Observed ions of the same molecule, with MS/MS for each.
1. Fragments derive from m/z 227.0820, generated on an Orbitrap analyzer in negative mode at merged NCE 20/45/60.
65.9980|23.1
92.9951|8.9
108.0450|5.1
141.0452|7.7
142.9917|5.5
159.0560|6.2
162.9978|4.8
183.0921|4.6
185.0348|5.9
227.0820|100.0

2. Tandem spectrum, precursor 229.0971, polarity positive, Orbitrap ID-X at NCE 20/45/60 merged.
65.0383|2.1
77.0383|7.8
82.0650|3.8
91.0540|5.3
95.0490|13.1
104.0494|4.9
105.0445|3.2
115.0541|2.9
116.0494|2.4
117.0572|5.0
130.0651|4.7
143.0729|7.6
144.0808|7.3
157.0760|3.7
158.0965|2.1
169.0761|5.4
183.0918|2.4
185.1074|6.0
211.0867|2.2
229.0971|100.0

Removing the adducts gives 228.0893 from 227.0820 as [M-H]-, 228.0898 from 229.0971 as [M+H]+.
Question: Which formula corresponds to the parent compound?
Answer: C13H12N2O2
Question: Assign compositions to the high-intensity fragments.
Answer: from the [M+H]+ precursor, 185.1074 C12H13N2+; 169.0761 C11H9N2+; 157.0760 C10H9N2+; 105.0445 C6H5N2+; 77.0383 C6H5+
Question: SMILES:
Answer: O=C(O)c1cnn(-c2ccccc2)c1C1CC1
